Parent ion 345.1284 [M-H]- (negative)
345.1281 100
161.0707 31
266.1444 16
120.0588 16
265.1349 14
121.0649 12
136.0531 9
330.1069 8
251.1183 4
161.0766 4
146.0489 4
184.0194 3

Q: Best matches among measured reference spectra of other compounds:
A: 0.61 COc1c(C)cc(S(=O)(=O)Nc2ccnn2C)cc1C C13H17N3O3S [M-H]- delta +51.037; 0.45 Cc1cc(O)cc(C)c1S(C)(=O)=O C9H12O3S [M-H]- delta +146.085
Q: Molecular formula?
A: C18H22N2O3S
Q: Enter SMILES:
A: COc1c(C)cc(S(=O)(=O)Nc2cccc3c2CN(C)C3)cc1C
Q: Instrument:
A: Bruker timsTOF Pro 2
Q: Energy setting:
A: stepped 20/40/60 eV
Q: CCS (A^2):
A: 185.1
